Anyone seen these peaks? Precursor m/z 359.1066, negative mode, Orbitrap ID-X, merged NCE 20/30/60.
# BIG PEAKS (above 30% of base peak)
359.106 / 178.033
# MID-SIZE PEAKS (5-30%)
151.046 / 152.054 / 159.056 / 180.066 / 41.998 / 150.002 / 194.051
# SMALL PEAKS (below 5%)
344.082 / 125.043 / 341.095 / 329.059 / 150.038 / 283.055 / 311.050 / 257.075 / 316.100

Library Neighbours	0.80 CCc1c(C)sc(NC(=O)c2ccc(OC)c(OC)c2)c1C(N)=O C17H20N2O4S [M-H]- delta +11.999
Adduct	[M-H]-
Candidate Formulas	C18H20N2O4S (-1.4 ppm), C19H21O5P (+3.4 ppm), C18H18ClFN4O (-4.0 ppm), C18H17FN2O5 (+4.8 ppm); 56 CHNOPSFCl formulas within 5 ppm
Formula	C18H20N2O4S
Class	Benzenoids > Benzene and substituted derivatives > Methoxybenzenes
Smiles	COc1ccc(C(=O)Nc2sc3c(c2C(N)=O)CCCC3)cc1OC
